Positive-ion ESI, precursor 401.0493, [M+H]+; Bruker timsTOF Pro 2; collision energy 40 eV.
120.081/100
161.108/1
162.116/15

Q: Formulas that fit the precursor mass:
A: C11H21ClF3N2O2PS2 (-0.6 ppm), C17H18Cl2N2O3S (+1.3 ppm), C13H16ClF3N4OS2 (+3.5 ppm); 259 CHNOPSFCl formulas within 10 ppm
Q: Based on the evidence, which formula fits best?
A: C17H18Cl2N2O3S
Q: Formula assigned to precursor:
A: C17H19Cl2N2O3S+
Q: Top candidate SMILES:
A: COc1c(S(=O)(=O)N2CCN(c3ccccc3)CC2)ccc(Cl)c1Cl
